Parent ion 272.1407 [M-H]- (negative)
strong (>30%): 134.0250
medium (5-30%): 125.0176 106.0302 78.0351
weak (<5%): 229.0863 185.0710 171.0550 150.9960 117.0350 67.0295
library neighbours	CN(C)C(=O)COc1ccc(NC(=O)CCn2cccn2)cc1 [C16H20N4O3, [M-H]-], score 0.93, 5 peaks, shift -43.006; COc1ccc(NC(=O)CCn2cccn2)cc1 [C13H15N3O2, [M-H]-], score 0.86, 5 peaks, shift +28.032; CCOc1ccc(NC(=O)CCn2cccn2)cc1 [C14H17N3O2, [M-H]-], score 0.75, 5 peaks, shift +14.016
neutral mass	273.1477
formula	C15H19N3O2
smiles	C(=O)(CCn1cccn1)Nc1ccc(OC(C)C)cc1
instrument	Bruker timsTOF Pro 2
collision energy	40 eV
ccs	173.0
